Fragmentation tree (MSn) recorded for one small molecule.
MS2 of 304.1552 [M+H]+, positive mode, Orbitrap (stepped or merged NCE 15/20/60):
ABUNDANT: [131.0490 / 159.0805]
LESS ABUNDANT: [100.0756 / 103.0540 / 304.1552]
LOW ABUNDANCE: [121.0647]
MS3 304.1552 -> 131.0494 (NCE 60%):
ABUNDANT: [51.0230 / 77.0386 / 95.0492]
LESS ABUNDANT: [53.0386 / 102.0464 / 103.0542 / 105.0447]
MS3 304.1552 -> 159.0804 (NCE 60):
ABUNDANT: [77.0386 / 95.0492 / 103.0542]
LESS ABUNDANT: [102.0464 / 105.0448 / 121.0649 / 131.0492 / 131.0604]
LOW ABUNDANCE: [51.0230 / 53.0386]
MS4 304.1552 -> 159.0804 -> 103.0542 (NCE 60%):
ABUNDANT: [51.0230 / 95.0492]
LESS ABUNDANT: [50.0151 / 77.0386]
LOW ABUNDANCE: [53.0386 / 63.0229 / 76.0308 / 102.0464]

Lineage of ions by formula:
C17H22NO4+ -(C8H15NO3)-> C9H7O+
C17H22NO4+ -(C6H11NO3)-> C11H11O+ -(C3H4O)-> C8H7+
FORMULA	C17H21NO4
SMILES	O=C(NC1(C(=O)O)CCOCC1)c1ccc(C2CCC2)cc1
